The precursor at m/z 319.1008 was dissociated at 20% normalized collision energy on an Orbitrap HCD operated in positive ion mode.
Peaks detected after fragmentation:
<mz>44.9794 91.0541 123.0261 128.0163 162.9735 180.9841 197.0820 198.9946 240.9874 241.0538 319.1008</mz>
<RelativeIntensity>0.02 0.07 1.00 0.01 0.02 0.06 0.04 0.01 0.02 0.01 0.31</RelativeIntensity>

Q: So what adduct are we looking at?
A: [M+H]+
Q: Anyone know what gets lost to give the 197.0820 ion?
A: C7H6S
Q: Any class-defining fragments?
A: 91.0541 = benzyl/tropylium
Q: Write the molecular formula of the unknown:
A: C18H14N4S
Q: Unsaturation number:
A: 14
Q: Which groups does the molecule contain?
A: thioether, benzene ring
Q: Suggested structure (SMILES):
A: c1ccc(CSc2ccc3nnc(-c4ccccc4)n3n2)cc1
